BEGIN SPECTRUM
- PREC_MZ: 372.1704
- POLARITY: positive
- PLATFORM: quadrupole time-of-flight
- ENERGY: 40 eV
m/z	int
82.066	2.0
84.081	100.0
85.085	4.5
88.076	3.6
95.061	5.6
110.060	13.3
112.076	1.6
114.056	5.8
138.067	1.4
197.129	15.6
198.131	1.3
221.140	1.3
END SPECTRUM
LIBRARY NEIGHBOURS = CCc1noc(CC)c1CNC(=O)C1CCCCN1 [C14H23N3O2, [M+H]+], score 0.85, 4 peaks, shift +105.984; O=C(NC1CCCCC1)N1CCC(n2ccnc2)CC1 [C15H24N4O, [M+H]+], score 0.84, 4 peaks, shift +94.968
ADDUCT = [M+H]+
CANDIDATE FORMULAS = C23H21N3O2 (-0.7 ppm), C15H31ClNO5P (+0.8 ppm), C15H25N5O4S (+1.1 ppm), C13H27FN3O6P (+2.6 ppm); 68 CHNOPSFCl formulas within 10 ppm
FORMULA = C15H25N5O4S
FRAGMENTS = 110.060 C6H8NO+, 95.061 C5H7N2+, 88.076 C4H10NO+, 84.081 C5H10N+
DIAGNOSTIC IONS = 84.081 = tetrahydropyridinium (piperidine type)
SMILES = O=C(NCCc1cn[nH]c1)N1CCCC(S(=O)(=O)N2CCOCC2)C1
